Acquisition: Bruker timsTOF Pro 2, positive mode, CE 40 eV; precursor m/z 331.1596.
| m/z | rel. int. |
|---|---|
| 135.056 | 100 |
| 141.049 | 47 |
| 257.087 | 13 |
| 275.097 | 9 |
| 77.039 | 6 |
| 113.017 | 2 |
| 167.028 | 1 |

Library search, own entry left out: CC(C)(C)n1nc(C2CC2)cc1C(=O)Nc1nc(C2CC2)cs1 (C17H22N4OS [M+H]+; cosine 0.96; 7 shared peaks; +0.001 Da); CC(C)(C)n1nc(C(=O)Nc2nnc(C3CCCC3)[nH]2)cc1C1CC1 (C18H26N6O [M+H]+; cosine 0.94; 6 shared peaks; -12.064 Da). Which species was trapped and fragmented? [M+H]+. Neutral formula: C17H22N4OS. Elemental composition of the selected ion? C17H23N4OS+. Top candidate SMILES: CC(C)(C)n1nc(C(=O)Nc2nc(C3CC3)cs2)cc1C1CC1.
